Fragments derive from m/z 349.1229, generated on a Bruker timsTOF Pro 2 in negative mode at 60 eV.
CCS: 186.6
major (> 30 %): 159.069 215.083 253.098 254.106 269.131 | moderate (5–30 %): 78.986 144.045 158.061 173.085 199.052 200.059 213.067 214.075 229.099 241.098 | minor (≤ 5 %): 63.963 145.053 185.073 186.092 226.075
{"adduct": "[M-H]-", "neutral_mass": "350.1300", "formula": "C17H22N2O4S", "groups": "amide; lactam; benzene ring; piperidine", "name": "5-(3-methanesulfonylpiperidine-1-carbonyl)-3,3-dimethyl-2,3-dihydro-1H-indol-2-one", "smiles": "CC1(C)C(=O)Nc2ccc(C(=O)N3CCCC(S(C)(=O)=O)C3)cc21"}
